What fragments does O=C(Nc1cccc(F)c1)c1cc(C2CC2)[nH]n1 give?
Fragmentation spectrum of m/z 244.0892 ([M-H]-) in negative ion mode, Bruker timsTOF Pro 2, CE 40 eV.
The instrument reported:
mass | I
65.015 | 12
66.034 | 5
90.034 | 3
107.062 | 100
110.042 | 51
134.041 | 44
136.020 | 7
Ion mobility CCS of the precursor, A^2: 157.5
